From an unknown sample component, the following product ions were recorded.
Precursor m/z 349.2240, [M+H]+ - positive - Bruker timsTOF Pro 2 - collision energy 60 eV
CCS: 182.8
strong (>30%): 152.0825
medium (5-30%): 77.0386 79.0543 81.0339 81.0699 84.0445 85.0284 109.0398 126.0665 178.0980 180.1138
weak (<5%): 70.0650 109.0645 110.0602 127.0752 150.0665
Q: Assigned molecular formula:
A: C18H28N4O3
Q: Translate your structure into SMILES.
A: C1CCOC1CCC(=O)N1CCN(c2nc(C)cc(OCC)n2)CC1
Q: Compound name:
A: 1-[4-(4-ethoxy-6-methylpyrimidin-2-yl)piperazin-1-yl]-3-(oxolan-2-yl)propan-1-one
